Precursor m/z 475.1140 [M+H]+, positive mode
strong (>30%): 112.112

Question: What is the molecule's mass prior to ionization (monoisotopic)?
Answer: 474.1067
Question: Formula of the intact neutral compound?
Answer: C22H24BrFN4O2
Question: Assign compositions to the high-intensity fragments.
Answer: 112.112 C7H14N+
Question: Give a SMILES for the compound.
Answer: COc1cc2c(Nc3ccc(Br)cc3F)ncnc2cc1OCC1CCN(C)CC1
Question: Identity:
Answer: Vandetanib
Question: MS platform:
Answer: Orbitrap ID-X
Question: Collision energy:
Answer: NCE 15%
